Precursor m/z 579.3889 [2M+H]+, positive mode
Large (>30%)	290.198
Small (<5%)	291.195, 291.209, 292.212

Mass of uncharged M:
289.1903
Give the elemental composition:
C15H23N5O
Composition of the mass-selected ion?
C30H47N10O2+
For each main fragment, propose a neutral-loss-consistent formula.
290.198 C15H24N5O+
Instrument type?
Bruker timsTOF Pro 2
CE:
20 eV
Collision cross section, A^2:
246.0
